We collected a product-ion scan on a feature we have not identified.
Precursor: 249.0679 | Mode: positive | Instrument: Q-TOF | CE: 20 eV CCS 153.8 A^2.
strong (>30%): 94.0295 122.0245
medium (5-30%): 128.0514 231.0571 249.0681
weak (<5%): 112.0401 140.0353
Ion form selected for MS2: [M+H]+
Anyone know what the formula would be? C12H9FN2O3
Output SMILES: O=C(Nc1cccc(O)c1F)c1ncccc1O
